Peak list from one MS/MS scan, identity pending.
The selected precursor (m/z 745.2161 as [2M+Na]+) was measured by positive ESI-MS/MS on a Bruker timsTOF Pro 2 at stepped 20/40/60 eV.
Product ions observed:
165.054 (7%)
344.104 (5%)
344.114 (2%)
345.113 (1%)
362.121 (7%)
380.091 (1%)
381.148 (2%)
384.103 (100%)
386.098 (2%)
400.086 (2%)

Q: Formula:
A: C19H17F2NO4
Q: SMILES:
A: COc1ccc(CNC(=O)C2CC2c2ccc(F)c(F)c2)cc1C(=O)O
